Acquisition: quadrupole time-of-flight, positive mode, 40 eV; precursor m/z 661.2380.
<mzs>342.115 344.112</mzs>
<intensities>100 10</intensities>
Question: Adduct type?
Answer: [2M+Na]+
Question: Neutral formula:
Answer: C17H21NO3S
Question: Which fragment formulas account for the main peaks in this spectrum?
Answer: 342.115 C17H21NNaO3S+
